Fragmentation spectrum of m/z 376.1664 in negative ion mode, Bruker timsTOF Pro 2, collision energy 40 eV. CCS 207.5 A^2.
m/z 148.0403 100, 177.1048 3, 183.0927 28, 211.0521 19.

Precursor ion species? [M-H]-. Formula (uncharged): C22H23N3O3. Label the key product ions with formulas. 211.0521 C12H7N2O2-, 183.0927 C12H11N2-, 148.0403 C8H6NO2-. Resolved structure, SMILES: c1cc(OC)cc(C)c1NC(=O)C1CCOC1c1cnn(-c2ccccc2)c1.
